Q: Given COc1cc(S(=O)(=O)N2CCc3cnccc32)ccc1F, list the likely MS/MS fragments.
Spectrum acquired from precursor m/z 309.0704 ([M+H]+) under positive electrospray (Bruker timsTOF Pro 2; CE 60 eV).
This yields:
119.061 100
93.058 67
92.050 14
